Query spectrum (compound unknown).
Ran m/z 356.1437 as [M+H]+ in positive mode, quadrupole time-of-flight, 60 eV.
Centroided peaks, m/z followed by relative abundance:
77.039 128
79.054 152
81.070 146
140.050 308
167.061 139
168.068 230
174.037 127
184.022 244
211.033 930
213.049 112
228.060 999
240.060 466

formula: C19H21N3O2S
groups: alcohol, aniline nitrogen, benzene ring, thiophene, pyrimidine
smiles: OCC1(CNc2ncnc3scc(-c4ccccc4)c23)CCOCC1
name: {4-[({5-phenylthieno[2,3-d]pyrimidin-4-yl}amino)methyl]oxan-4-yl}methanol
